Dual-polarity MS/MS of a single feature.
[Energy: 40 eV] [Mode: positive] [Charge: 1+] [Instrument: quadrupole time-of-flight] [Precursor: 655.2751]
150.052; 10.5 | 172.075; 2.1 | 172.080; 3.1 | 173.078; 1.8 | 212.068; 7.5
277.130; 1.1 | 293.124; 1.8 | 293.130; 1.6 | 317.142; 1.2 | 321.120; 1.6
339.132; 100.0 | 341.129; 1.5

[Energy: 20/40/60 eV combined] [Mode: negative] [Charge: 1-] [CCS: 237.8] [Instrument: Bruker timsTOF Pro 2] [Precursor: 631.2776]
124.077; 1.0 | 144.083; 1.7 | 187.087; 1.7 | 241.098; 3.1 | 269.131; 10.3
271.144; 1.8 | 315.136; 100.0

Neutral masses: 316.1429 from 655.2751 as [2M+Na]+, 316.1424 from 631.2776 as [2M-H]-.
formula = C17H20N2O4
fragments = from the [2M-H]- precursor, 315.136 C17H19N2O4-, 269.131 C16H17N2O2-, 241.098 C14H13N2O2-
smiles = CCn1cc(C(=O)N2CCCC(O)(C(=O)O)C2)c2ccccc21
